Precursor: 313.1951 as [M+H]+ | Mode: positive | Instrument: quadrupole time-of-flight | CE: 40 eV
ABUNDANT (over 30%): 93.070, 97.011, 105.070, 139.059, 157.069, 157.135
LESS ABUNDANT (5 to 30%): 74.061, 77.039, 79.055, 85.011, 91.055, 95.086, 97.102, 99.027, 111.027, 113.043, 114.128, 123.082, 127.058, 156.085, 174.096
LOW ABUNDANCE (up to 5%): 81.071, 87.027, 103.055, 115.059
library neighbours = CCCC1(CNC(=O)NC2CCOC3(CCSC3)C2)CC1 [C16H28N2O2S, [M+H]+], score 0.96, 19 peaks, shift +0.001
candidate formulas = C16H28N2O2S (+2.2 ppm), C14H30FO4P (+4.0 ppm), C8H25ClN10O (-7.4 ppm); 23 CHNOPSFCl formulas within 10 ppm
formula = C16H28N2O2S
smiles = C1(NC(=O)NCC2(CC)CCC2)CCOC2(CCSC2)C1
name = 3-[(1-ethylcyclobutyl)methyl]-1-{6-oxa-2-thiaspiro[4.5]decan-9-yl}urea
